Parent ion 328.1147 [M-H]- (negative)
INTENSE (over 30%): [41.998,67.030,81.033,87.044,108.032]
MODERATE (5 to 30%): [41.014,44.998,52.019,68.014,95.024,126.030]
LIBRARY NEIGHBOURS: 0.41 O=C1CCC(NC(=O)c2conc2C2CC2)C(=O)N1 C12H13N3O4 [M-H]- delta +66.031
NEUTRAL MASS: 329.1223
FORMULA: C13H19N3O7
FRAGMENTS: 108.032 C5H4N2O-, 87.044 C4H7O2-, 81.033 C3H3N3-, 67.030 C3H3N2-, 41.998 CNO-
CLASS: Nucleosides, nucleotides, and analogues / Pyrimidine nucleosides
SMILES: CC(C)C(=O)OCC1OC(n2ccc(NO)nc2=O)C(O)C1O
INSTRUMENT: Orbitrap ID-X
COLLISION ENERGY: 60% (normalized)
